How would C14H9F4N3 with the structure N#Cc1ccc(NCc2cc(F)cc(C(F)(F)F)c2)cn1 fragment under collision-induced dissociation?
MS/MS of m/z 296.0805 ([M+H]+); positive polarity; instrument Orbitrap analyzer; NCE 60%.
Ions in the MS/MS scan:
mass_to_charge = { 92.036, 105.044, 106.052, 118.040, 119.048, 127.035, 158.034, 177.032 };
relInt = { 100, 13, 5, 13, 83, 23, 22, 72 };
ion = ["C5H4N2+", "C6H5N2+", "C6H6N2+", "C6H4N3+", "C6H5N3+", "C7H5F2+", "", "C8H5F4+"]
